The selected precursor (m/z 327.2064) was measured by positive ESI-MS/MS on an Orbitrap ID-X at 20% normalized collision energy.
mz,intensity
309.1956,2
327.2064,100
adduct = [M+H]+
candidate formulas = C10H24F2N8O2 (+0.3 ppm), C20H26N2O2 (-0.9 ppm), C15H27ClN6 (+1.7 ppm), C13H26N8S (-3.0 ppm); 13 CHNOPSFCl formulas within 5 ppm
formula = C20H26N2O2
name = Hydroquinine
smiles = COc1ccc2nccc(C(O)C3CC4CCN3CC4CC)c2c1
reported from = Cinchona calisaya, Cinchona pubescens
